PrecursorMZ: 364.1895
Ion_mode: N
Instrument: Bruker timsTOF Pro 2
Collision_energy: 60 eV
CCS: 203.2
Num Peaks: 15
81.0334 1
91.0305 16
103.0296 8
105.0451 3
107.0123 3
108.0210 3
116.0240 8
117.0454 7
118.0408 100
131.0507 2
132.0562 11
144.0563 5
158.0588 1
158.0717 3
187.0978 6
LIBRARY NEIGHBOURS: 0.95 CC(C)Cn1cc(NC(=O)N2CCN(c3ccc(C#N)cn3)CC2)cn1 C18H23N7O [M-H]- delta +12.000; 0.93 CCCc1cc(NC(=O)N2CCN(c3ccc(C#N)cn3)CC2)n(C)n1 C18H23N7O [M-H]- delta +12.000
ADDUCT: [M-H]-
CANDIDATE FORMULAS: C19H23N7O (+1.0 ppm), C19H31N3S2 (+2.3 ppm), C18H30F3NOS (-8.9 ppm); 44 CHNOPSFCl formulas within 10 ppm
FORMULA: C19H23N7O
PRECURSOR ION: C19H22N7O-
GROUPS: nitrile, urea, pyridine, piperazine, pyrazole
SMILES: CC(C1CC1)n1cc(NC(=O)N2CCN(c3ccc(C#N)cn3)CC2)cn1
